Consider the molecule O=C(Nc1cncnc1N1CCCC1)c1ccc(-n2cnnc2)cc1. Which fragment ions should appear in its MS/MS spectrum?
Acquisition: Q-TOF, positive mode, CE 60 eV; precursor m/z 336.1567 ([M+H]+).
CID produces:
135.067 100
109.064 59
90.034 51
145.040 48
117.046 47
121.052 40
156.057 33
172.051 33
Ion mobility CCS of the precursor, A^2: 189.5
